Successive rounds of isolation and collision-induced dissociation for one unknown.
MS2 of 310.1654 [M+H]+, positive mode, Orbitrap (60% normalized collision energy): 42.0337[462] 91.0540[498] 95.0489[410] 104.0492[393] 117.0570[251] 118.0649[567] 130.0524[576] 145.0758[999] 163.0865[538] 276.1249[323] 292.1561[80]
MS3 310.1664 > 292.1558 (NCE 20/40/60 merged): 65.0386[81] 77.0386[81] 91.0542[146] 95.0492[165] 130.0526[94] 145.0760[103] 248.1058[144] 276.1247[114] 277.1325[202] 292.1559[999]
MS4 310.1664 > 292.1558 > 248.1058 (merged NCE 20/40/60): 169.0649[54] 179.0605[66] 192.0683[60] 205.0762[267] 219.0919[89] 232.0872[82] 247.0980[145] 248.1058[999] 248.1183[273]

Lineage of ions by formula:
C17H20N5O+ -(H2O)-> C17H18N5+ -(C2H6N)-> C15H12N4+
Provide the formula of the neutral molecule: C17H19N5O
What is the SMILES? Cc1c(NC(=O)c2cc(C#N)cc(N(C)C)c2)n[nH]c1C1CC1
